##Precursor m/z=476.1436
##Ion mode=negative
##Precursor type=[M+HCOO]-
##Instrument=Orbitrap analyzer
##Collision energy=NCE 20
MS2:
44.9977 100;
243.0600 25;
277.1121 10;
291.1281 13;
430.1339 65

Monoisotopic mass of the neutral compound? 431.1450
Formula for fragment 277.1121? C13H17N4OS-
Which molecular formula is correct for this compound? C20H25N5O2S2
Functional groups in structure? amide, thioether, piperidine, thiophene
Structure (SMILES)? O=C(CSc1ccc(N2CCCC(C(=O)NC3CC3)C2)nn1)NCc1cccs1
Putative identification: N-CYCLOPROPYL-1-{6-[({[(THIOPHEN-2-YL)METHYL]CARBAMOYL}METHYL)SULFANYL]PYRIDAZIN-3-YL}PIPERIDINE-3-CARBOXAMIDE
